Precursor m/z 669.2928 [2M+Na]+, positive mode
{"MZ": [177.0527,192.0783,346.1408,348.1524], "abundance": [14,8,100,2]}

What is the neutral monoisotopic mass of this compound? 323.1521. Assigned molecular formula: C20H21NO3. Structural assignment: O=C(O)C1CCCCC1C(=O)Nc1ccccc1-c1ccccc1. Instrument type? Bruker timsTOF Pro 2. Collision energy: 20/40/60 eV combined. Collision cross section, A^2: 247.1.
